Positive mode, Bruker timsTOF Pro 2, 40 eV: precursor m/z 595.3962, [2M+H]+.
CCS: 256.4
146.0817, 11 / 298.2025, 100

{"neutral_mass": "297.1940", "formula": "C16H27NO4", "fragments": "298.2025 C16H28NO4+; 146.0817 C6H12NO3+", "smiles": "CC1(C)CCC(CC(=O)N2CCC(O)(C(=O)O)CC2)CC1", "name": "1-[2-(4,4-dimethylcyclohexyl)acetyl]-4-hydroxypiperidine-4-carboxylic acid"}
